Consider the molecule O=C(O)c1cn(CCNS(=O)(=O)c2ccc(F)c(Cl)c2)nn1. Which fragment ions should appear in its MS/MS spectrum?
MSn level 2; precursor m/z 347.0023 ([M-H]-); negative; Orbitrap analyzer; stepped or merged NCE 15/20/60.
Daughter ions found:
63.9622 (59, O2S-), 64.9699 (228, HO2S-), 68.0251 (381, C2H2N3-), 91.9807 (98, CH2NO2S-), 112.0147 (215, C3H2N3O2-), 148.0561 (41), 175.0670 (173), 192.9525 (95), 207.9634 (122), 233.9791 (53), 303.0117 (999, C10H9ClFN4O2S-), 347.0019 (203, C11H9ClFN4O4S-)
